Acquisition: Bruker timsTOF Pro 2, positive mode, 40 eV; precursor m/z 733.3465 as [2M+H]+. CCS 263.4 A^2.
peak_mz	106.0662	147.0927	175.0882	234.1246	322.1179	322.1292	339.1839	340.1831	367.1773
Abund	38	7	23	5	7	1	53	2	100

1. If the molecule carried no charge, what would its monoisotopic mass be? 366.1692
2. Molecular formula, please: C20H22N4O3
3. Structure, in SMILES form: c12ccccc1CN(CC(=O)Nc1cccc(C(=O)N(C)C)c1)CC(=O)N2
